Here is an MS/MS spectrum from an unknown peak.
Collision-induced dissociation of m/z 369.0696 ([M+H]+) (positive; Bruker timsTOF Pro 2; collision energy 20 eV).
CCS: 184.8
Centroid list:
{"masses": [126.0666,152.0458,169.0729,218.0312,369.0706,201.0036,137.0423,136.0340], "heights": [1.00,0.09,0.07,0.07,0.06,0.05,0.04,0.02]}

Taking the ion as [M+H]+, the neutral mass is 369.0696 - 1.0073 = 368.0623 Da.
Of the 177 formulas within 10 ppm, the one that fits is C14H16N4O4S2 (+2.8 ppm, RDBE 9).
Explaining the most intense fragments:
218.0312 C8H12NO2S2+, loss of C6H5N3O2
201.0036 C8H9O2S2+, loss of C6H8N4O2
169.0729 C6H9N4O2+, loss of C8H8O2S2
152.0458 C6H6N3O2+, loss of C8H11NO2S2
137.0423 C8H9S+, loss of C6H8N4O4S
126.0666 C5H8N3O+, loss of C9H9NO3S2
Which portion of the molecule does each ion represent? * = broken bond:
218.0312 *NC1CC(C)S(=O)(=O)c2sccc21
201.0036 *C1CC(C)S(=O)(=O)c2sccc21
169.0729 *NC(=O)Nc1nccn(C)c1=O
152.0458 *C(=O)Nc1nccn(C)c1=O
Note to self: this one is O=C(Nc1nccn(C)c1=O)NC1CC(C)S(=O)(=O)c2sccc21, C14H16N4O4S2.
